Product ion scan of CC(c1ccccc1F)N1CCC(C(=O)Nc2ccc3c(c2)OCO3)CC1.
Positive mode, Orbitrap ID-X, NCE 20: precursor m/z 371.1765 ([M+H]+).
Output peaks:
TALL: 112.0757 [C6H10NO+] 371.1763 [C21H24FN2O3+]. MEDIUM: 123.0606 [C8H8F+] 234.1290 [C14H17FNO+] 249.1237 [C13H17N2O3+].
